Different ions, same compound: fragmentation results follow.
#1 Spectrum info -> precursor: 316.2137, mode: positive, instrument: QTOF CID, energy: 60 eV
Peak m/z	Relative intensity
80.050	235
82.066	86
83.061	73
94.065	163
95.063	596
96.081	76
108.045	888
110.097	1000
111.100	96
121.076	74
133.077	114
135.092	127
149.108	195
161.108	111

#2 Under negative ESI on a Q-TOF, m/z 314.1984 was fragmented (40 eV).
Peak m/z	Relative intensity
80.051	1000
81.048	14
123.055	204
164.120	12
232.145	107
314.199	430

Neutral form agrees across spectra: 315.2064 from 316.2137 as [M+H]+; 315.2057 from 314.1984 as [M-H]-.
- Which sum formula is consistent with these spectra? C17H25N5O
- Determine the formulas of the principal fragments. from the [M-H]- precursor, 232.145 C13H18N3O-, 123.055 C6H7N2O-, 80.051 C5H6N-
- Structural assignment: c1(C)cc[nH]c1C(=O)NCC1CCCN(C)C1c1ccnn1C
